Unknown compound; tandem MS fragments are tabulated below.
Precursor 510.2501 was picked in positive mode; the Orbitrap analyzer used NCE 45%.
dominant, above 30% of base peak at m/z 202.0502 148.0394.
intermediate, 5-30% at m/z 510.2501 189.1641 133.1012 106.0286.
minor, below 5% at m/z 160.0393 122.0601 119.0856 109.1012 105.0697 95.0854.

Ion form [M+H]+; neutral M computed as 510.2501 - 1.0073 = 509.2428.
Taking C29H35NO7 from the 110 candidates at 5 ppm (+2.9 ppm error, RDBE 13).
How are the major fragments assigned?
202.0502 C11H8NO3+, loss of C18H28O4
189.1641 C14H21+, loss of C15H15NO7
160.0393 C9H6NO2+, loss of C20H30O5
133.1012 C10H13+, loss of C19H23NO7
109.1012 C8H13+, loss of C21H23NO7
105.0697 C8H9+, loss of C21H27NO7
95.0854 C7H11+, loss of C22H25NO7
So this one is Pyripyropene O, C29H35NO7, with SMILES CC1(COC(C)=O)C(OC(C)=O)CCC2(C)C3Cc4c(cc(-c5cccnc5)oc4=O)OC3(C)CCC12.
So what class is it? Steroids and steroid derivatives
